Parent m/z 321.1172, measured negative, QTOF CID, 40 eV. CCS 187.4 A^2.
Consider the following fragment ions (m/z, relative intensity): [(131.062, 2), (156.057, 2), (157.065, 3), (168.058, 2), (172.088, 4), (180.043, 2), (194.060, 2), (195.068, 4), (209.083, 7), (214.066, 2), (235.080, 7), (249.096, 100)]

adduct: [M-H]-
formula: C15H16F2N4O2
rdbe: 9
smiles: CC(C)c1nc(C=Cc2cn(C)nc2C(F)F)ncc1C(=O)O
